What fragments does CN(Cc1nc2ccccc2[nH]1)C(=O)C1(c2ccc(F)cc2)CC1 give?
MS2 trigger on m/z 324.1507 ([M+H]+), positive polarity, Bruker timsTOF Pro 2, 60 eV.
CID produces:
strong (>30%): 109.0455 [C7H6F+] 115.0550 133.0457 [C9H6F+] 135.0613 [C9H8F+]
medium (5-30%): 77.0389 [C6H5+] 104.0502 131.0613
weak (<5%): 83.0296
Collision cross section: 178.5
